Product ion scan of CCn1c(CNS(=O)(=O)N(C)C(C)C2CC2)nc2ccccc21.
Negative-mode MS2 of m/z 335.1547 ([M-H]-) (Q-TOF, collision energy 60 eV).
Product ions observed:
(63.963, 9%) O2S- / (77.966, 6%) NO2S- / (117.046, 100%) C7H5N2-
Ion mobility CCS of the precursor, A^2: 182.4
